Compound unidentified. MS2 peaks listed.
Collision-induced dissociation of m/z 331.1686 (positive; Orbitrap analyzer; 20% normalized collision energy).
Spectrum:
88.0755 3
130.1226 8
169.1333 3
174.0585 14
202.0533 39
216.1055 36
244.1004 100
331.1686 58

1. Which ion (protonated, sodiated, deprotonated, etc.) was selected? [M+H]+
2. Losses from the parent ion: C4H9NO (morpholine) to 244.1004
3. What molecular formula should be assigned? C15H26N2O4S
4. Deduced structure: COC1CN(C(=O)CSCC(=O)N2CCOCC2)CCC1C
